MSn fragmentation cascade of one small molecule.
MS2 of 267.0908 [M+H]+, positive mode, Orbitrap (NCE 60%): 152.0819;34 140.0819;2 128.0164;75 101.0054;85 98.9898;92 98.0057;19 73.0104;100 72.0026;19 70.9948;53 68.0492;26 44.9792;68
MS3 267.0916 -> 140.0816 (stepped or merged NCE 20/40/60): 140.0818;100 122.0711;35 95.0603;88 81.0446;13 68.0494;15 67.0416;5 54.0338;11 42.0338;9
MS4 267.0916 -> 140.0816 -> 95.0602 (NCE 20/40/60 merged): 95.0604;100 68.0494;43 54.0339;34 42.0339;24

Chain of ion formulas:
C11H15N4O2S+ -(C5H5NOS)-> C6H10N3O+ -(CH3NO)-> C5H7N2+
{"formula": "C11H14N4O2S", "smiles": "N(C)(Cc1csnc1OC)c1nccc(CO)n1"}
